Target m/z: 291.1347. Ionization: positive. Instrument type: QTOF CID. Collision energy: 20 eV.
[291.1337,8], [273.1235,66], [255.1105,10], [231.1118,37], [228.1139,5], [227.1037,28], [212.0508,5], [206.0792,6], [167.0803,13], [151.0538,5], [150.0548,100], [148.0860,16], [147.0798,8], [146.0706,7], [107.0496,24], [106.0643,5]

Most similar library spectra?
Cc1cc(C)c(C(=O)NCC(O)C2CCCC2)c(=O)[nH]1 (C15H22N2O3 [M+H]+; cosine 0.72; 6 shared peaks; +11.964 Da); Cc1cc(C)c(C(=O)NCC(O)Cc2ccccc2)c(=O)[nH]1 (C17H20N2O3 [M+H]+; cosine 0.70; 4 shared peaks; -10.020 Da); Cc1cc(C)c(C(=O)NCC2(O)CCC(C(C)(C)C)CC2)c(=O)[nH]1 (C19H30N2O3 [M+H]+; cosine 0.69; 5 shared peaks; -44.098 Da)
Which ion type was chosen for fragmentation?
[M+H]+
What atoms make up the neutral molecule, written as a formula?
C15H18N2O4
Formula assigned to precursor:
C15H19N2O4+
For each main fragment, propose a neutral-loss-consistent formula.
273.1235 C15H17N2O3+, 255.1105 C15H15N2O2+, 231.1118 C13H15N2O2+, 167.0803 C8H11N2O2+, 150.0548 C8H8NO2+, 107.0496 C7H7O+, 106.0643 C7H8N+
2D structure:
O=C(NC1CC1C1CC1C(=O)O)c1coc(C2CCC2)n1
Molecule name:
(1RS,1'RS&,2RS,2'RS&)-2'-(2-cyclobutyl-1,3-oxazole-4-amido)-[1,1'-bi(cyclopropane)]-2-carboxylic acid
